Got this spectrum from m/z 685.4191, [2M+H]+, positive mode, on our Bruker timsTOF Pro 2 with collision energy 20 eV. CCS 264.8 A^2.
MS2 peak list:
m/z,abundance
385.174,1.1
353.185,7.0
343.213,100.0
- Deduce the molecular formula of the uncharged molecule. C19H26N4O2
